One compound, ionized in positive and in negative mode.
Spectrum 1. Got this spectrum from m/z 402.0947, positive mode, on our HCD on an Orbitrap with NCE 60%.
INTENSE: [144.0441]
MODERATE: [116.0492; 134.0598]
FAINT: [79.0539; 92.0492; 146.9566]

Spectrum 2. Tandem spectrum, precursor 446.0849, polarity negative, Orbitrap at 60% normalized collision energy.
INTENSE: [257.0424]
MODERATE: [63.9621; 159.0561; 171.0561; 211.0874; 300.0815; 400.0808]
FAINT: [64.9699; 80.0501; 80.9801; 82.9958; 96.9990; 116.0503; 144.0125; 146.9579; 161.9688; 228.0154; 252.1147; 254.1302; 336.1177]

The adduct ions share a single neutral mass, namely 401.0874 from 402.0947 as [M+H]+, 401.0867 from 446.0849 as [M+HCOO]-.
Molecular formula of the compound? C19H19N3O3S2. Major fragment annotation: from the [M+HCOO]- precursor, 400.0808 C19H18N3O3S2-; 300.0815 C15H14N3O2S-; 257.0424 C10H13N2O2S2-; 159.0561 C9H7N2O-; 63.9621 O2S-. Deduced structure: O=C(c1ccc2cc[nH]c2c1)N1CC2CC1CC2NS(=O)(=O)c1cccs1.
